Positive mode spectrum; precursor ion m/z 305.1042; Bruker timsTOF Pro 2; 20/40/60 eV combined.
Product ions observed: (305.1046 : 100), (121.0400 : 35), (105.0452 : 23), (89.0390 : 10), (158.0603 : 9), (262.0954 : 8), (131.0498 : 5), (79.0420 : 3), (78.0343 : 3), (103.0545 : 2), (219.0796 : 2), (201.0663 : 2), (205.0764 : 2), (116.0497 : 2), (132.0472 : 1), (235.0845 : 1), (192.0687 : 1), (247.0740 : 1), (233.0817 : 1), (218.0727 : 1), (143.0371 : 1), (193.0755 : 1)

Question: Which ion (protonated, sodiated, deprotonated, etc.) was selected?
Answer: [M+H]+
Question: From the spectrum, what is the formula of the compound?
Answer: C17H12N4O2
Question: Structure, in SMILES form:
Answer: c1(-c2cccnc2)noc(-c2cc3ccccc3c(=O)n2C)n1
